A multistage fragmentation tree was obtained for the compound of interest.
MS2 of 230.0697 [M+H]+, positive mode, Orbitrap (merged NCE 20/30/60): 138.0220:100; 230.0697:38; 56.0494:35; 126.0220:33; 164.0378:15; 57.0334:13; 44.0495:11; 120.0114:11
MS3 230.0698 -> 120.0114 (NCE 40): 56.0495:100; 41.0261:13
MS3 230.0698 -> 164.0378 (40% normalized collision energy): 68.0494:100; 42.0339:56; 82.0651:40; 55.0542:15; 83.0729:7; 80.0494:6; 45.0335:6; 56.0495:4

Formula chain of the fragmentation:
C6H16NO6S+ -(C3H10O4)-> C3H6NO2S+
C6H16NO6S+ -(CH6O3)-> C5H10NO3S+
{"formula": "C6H15NO6S", "smiles": "S(=O)(=O)(O)CCNC(CO)(CO)CO", "name": "TES"}
